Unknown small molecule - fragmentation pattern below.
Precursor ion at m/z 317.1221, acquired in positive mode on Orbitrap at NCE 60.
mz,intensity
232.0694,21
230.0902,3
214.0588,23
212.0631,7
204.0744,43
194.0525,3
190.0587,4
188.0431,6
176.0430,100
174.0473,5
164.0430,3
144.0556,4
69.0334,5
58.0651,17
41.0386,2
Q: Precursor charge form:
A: [M+H]+
Q: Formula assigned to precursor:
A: C13H16F3N4O2+
Q: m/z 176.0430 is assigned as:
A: C6H5F3N3+
Q: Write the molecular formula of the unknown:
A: C13H15F3N4O2
Q: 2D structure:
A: FC(F)(F)c1ccnc(N2CCOC(C(=O)NC3CC3)C2)n1
